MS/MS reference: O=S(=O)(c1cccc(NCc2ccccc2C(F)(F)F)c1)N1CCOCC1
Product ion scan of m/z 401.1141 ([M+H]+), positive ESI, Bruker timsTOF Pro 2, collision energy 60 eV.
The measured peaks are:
159.0421 100
109.0450 44
119.0296 4
139.0360 4
183.0609 4
92.0496 3
180.0812 3
210.0717 3
190.0660 2
211.0783 2
Ion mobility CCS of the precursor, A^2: 189.9
